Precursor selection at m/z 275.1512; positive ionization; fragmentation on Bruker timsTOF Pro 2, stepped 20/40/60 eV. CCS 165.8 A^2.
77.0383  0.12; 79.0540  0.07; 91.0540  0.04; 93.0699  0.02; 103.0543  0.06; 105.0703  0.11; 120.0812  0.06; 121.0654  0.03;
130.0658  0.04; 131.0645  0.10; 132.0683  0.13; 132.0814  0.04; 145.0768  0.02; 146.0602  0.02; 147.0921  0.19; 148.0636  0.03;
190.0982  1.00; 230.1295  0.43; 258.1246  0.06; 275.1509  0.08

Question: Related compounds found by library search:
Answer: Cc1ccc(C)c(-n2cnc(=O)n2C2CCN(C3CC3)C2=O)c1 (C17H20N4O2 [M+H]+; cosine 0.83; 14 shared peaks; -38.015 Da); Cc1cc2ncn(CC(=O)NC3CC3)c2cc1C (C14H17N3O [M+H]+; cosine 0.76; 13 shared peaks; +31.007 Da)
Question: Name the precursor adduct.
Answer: [M+H]+
Question: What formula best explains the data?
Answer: C14H18N4O2
Question: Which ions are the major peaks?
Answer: 230.1295 C13H16N3O+, 190.0982 C10H12N3O+, 77.0383 C6H5+
Question: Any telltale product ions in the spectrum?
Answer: 77.0383 = phenyl
Question: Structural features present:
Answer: amide, benzene ring
Question: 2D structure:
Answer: CCC(C(N)=O)n1c(=O)ncn1-c1cc(C)ccc1C
